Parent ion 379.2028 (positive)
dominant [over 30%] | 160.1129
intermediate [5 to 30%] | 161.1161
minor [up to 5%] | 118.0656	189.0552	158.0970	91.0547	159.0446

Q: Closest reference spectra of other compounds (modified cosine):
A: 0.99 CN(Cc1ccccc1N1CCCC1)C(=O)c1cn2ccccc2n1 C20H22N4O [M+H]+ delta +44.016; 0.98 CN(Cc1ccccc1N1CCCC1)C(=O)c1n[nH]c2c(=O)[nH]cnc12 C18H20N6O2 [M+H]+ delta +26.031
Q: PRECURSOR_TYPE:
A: [M+H]+
Q: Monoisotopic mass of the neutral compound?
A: 378.1943
Q: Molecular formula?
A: C23H26N2O3
Q: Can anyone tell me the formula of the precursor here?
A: C23H27N2O3+
Q: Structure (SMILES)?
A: COCc1c(C(=O)N(C)Cc2ccccc2N2CCCC2)oc2ccccc12
Q: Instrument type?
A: Bruker timsTOF Pro 2
Q: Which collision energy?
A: 40 eV
Q: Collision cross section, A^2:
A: 188.0
